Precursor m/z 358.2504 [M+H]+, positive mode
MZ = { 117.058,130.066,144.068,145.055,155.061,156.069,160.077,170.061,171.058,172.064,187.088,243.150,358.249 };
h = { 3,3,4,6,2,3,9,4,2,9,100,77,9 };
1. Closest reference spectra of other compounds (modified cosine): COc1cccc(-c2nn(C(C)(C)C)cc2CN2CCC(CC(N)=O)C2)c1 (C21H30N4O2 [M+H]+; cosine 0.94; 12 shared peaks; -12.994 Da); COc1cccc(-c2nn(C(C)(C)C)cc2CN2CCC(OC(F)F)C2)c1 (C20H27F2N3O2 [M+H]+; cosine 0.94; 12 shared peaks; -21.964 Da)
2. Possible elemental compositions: C18H32FN3O3 (+1.0 ppm), C16H34F3N3S (+1.6 ppm), C21H31N3O2 (+4.2 ppm), C18H32F5N (-6.6 ppm), C14H28FN9O (+8.5 ppm); 21 CHNOPSFCl formulas within 10 ppm
3. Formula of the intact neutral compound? C21H31N3O2
4. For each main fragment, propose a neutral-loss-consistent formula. 243.150 C15H19N2O+; 187.088 C11H11N2O+; 172.064 C10H8N2O+; 170.061 C11H8NO+; 144.068 C9H8N2+
5. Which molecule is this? [(3S,4S)-1-{[1-tert-butyl-3-(3-methoxyphenyl)-1H-pyrazol-4-yl]methyl}-4-methylpyrrolidin-3-yl]methanol
6. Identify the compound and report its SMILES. COc1cccc(-c2nn(C(C)(C)C)cc2CN2CC(C)C(CO)C2)c1
7. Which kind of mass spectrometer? Bruker timsTOF Pro 2
8. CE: 20/40/60 eV combined
9. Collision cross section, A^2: 190.5
